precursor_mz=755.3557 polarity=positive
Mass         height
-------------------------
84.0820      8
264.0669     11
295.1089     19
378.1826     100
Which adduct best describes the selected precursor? [2M+H]+
Monoisotopic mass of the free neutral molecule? 377.1739
What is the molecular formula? C22H23N3O3
Fragment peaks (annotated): 378.1826 C22H24N3O3+, 295.1089 C17H15N2O3+, 264.0669 C16H10NO3+, 84.0820 C5H10N+
functional_groups: amide, imide, secondary amine, benzene ring, piperidine
Propose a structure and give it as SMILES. CN(C(=O)c1cccc(CN2C(=O)c3ccccc3C2=O)c1)C1CCNCC1
Instrument: Bruker timsTOF Pro 2
CE: stepped 20/40/60 eV
Collision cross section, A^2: 281.0
